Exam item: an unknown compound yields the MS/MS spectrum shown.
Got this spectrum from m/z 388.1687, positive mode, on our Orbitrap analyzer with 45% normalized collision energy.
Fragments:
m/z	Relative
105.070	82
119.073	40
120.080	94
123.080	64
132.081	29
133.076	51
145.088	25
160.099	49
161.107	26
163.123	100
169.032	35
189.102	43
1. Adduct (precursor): [M+H]+
2. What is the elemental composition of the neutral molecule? C20H25N3O3S
3. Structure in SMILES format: Cc1ccc(C)c(S(=O)(=O)NCC(=O)N2CCN(c3ccccc3)CC2)c1
